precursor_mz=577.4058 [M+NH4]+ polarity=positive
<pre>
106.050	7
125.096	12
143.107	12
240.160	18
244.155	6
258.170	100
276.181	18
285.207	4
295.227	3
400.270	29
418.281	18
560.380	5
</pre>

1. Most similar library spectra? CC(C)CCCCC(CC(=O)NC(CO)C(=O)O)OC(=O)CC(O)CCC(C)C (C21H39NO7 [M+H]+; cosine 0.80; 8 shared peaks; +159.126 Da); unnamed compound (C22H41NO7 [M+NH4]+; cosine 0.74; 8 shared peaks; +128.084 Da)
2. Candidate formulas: C29H53NO9 (-0.1 ppm), C26H53N7O2S2 (+3.1 ppm), C25H52F3N5O3S (-4.2 ppm), C31H45N9O (-4.9 ppm); 59 CHNOPSFCl formulas within 5 ppm
3. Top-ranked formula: C29H53NO9
4. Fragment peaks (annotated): 418.281 C21H40NO7+, 400.270 C21H38NO6+, 258.170 C13H24NO4+
5. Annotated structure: CC(C)CCC(CC(=O)OC(CCCCC(C)C)CC(=O)NC(CO)C(=O)O)OC(=O)CC(O)CCC(C)C
6. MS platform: Orbitrap ID-X
7. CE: 20% (normalized)
